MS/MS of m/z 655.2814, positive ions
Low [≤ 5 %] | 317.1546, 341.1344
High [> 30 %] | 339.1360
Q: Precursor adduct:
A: [2M+Na]+
Q: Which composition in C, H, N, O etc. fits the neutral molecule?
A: C14H24N2O4S
Q: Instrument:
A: Bruker timsTOF Pro 2
Q: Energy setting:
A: stepped 20/40/60 eV
Q: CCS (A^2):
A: 249.4
